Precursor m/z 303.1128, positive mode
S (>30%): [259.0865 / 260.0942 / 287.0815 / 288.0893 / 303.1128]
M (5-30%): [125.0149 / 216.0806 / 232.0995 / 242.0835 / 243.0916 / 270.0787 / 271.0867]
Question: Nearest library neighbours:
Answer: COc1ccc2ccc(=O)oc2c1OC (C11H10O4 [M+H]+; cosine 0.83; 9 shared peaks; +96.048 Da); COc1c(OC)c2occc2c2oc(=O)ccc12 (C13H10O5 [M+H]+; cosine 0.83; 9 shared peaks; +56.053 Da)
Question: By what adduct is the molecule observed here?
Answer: [M+H]+
Question: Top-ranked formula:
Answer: C19H14N2O2
Question: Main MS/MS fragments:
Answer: 288.0893 C18H12N2O2+; 287.0815 C18H11N2O2+; 270.0787 C18H10N2O+; 260.0942 C17H12N2O+; 259.0865 C17H11N2O+; 243.0916 C17H11N2+; 242.0835 C17H10N2+; 232.0995 C16H12N2+
Question: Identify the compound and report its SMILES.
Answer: COc1nc2c(c(-c3ccco3)c1C#N)CCc1ccccc1-2
Question: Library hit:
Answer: 4-(2-furyl)-2-methoxy-5,6-dihydrobenzo[h]quinoline-3-carbonitrile
Question: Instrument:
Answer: Orbitrap ID-X
Question: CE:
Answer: NCE 45
